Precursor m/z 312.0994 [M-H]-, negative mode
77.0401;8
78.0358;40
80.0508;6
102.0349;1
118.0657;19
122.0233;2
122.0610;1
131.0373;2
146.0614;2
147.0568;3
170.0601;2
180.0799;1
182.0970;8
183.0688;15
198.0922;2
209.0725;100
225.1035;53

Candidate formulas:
C16H15N3O4 (+1.3 ppm), C14H20FN3S2 (-5.1 ppm), C7H14F3N9S (+7.0 ppm), C12H21ClFNO5 (-8.2 ppm); 45 CHNOPSFCl formulas within 10 ppm
Assigned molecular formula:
C16H15N3O4
Which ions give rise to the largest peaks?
225.1035 C14H13N2O-, 209.0725 C13H9N2O-, 118.0657 C8H8N-, 80.0508 C5H6N-, 78.0358 C5H4N-, 77.0401 C6H5-
What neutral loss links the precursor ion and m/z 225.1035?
C2HNO3
What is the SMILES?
CC(NC(=O)c1ccc(C(=O)O)nc1)(C(N)=O)c1ccccc1
Instrument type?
Bruker timsTOF Pro 2
Energy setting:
40 eV
Collision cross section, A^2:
172.5
